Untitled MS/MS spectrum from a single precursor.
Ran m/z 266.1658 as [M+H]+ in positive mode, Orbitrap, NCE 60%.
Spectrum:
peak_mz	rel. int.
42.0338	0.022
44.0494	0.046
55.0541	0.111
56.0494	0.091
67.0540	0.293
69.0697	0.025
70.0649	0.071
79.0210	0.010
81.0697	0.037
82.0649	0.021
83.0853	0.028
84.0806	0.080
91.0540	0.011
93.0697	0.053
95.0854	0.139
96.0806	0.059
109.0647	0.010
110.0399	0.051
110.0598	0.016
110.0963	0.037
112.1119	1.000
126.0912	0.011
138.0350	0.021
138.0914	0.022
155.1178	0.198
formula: C14H20FN3O
smiles: NCCC1CCN(C(=O)Nc2cccc(F)c2)CC1
